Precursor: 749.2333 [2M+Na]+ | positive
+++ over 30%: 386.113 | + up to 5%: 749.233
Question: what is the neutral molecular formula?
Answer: C20H17N3O4
Question: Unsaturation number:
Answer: 14
Question: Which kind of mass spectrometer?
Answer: Bruker timsTOF Pro 2
Question: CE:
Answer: 20 eV
Question: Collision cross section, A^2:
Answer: 264.6
